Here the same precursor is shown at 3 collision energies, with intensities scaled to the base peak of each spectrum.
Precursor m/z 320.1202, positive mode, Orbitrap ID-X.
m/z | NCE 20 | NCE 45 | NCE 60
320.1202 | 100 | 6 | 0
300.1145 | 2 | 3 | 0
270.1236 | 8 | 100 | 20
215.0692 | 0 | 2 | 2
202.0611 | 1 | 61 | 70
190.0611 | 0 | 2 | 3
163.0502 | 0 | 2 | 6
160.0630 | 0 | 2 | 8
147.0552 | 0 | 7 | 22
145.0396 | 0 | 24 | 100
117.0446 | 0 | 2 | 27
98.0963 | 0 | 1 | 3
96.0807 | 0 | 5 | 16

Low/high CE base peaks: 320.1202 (C16H16F2N3O2+) / 145.0396 (C8H5N2O+).
adduct	[M+H]+
formula	C16H15F2N3O2
smiles	O=C(c1cc2ccncc2c(=O)[nH]1)N1CCC2(CC1)CC2(F)F
